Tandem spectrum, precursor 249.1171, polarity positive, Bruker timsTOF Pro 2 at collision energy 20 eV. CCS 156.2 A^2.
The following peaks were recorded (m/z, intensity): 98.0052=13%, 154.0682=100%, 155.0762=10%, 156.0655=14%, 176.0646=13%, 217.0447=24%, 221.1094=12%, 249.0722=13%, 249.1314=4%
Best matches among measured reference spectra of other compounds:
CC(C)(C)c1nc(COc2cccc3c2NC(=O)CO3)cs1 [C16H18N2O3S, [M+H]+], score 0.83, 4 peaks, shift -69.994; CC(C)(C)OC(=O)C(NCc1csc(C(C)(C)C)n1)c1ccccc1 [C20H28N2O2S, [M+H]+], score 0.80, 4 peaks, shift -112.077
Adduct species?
[M+H-NH3]+
Mass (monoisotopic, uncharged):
265.1361
Possible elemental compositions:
C12H19N5S (+1.0 ppm), C11H21ClFN3O (+2.5 ppm), C9H20FN5OS (-3.3 ppm), C9H17F2N5O2 (+5.1 ppm), C8H19N5O5 (-8.5 ppm); 11 CHNOPSFCl formulas within 10 ppm
Anyone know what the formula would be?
C12H19N5S
Q: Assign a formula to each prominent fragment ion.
155.0762 C8H13NS+, 154.0682 C8H12NS+, 98.0052 C4H4NS+
Functional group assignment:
primary amine, thiazole
Identify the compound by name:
1-{1-[(2-tert-butyl-1,3-thiazol-4-yl)methyl]-1H-1,2,3-triazol-4-yl}ethan-1-amine
Enter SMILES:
CC(N)c1cn(Cc2csc(C(C)(C)C)n2)nn1
